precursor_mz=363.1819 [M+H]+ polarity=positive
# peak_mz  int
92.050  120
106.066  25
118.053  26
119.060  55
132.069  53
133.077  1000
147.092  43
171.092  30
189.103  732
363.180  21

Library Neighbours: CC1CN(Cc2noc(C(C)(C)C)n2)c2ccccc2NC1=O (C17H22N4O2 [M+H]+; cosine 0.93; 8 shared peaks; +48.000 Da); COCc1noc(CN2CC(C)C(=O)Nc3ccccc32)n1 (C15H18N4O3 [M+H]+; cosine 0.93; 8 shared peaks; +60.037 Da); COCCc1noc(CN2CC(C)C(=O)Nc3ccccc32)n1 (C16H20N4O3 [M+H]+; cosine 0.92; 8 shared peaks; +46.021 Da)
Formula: C21H22N4O2
Groups: lactam; aniline nitrogen; benzene ring
Smiles: CC1CN(Cc2nc(CCc3ccccc3)no2)c2ccccc2NC1=O
Name: 3-methyl-5-{[3-(2-phenylethyl)-1,2,4-oxadiazol-5-yl]methyl}-2,3,4,5-tetrahydro-1H-1,5-benzodiazepin-2-one
Instrument: Bruker timsTOF Pro 2
Collision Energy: 20/40/60 eV combined
Ccs: 177.8
